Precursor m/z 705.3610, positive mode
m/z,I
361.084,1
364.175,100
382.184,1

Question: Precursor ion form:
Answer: [2M+Na]+
Question: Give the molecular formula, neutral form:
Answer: C18H23N5O2
Question: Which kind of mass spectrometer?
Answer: Bruker timsTOF Pro 2
Question: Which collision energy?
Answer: stepped 20/40/60 eV
Question: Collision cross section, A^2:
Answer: 246.5
